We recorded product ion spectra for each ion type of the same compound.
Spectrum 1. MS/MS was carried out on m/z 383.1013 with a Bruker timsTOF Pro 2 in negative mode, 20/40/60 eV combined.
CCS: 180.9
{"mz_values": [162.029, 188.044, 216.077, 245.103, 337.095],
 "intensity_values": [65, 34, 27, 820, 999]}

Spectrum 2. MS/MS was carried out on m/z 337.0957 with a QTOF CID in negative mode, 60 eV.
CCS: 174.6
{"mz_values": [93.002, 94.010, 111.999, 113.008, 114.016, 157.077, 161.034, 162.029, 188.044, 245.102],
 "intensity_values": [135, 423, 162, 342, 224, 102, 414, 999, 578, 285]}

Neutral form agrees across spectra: 338.1031 from 383.1013 as [M+HCOO]-, 338.1030 from 337.0957 as [M-H]-.
Formula: C12H17F3N4O2S
Fragments: from the [M+HCOO]- precursor, 337.095 C12H16F3N4O2S-; 245.103 C10H12F3N4-; 188.044 C7H5F3N3-; 162.029 C5H3F3N3-
Smiles: c1(NC2CCN(S(=O)(=O)CC)CC2)ccc(C(F)(F)F)nn1
